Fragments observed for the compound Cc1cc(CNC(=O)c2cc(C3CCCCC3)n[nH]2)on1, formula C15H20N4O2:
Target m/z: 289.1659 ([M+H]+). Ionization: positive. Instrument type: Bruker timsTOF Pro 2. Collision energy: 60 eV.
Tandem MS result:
strong (>30%): 177.1024
medium (5-30%): 94.0659 91.0549 81.0707 80.0503 79.0548 77.0393
weak (<5%): 108.0811 105.0705 95.0611 95.0245 67.0549
